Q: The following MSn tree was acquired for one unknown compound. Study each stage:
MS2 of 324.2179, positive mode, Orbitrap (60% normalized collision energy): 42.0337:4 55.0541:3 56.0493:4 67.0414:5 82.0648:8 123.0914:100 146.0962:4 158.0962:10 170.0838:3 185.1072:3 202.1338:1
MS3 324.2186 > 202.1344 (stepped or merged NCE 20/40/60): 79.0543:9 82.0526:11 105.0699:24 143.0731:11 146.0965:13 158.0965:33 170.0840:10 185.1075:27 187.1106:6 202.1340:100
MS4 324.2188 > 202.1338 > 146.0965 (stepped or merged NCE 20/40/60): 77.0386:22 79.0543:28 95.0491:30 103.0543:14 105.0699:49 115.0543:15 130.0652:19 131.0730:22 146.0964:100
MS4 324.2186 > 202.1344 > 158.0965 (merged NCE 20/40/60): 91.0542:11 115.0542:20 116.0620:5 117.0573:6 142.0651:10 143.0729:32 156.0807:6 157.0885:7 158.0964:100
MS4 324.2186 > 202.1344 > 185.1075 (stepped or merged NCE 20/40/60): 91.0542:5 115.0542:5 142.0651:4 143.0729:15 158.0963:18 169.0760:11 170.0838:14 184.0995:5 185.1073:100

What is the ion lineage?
C19H26N5+ -(C7H10N2)-> C12H16N3+ -(C2H4N2)-> C10H12N+
C19H26N5+ -(C7H10N2)-> C12H16N3+ -(CH4N2)-> C11H12N+
C19H26N5+ -(C7H10N2)-> C12H16N3+ -(H3N)-> C12H13N2+
adduct: [M+H]+
formula: C19H25N5
smiles: c1cc(C)cc(-n2ncc(NC(C)c3cc(C)n(C)n3)c2C)c1C
name: N-[1-(1,5-dimethyl-1H-pyrazol-3-yl)ethyl]-1-(2,5-dimethylphenyl)-5-methyl-1H-pyrazol-4-amine
